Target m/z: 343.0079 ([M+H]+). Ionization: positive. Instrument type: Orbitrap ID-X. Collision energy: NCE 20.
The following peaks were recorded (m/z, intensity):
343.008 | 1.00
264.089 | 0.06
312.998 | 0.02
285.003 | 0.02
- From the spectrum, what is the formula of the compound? C16H11BrN2O2
- Elemental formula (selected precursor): C16H12BrN2O2+
- Tentative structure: Brc1cccc(-c2cc(-c3ccc4c(c3)OCO4)[nH]n2)c1
